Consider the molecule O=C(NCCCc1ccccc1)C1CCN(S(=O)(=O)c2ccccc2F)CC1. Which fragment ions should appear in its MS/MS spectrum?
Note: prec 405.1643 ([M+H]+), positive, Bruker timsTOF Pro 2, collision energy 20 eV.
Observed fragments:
> 30 %: [136.1131 242.0651 270.0601 405.1656]
5–30 %: [188.0185]
≤ 5 %: [244.0616 272.0568]
Ion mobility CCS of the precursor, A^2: 191.8
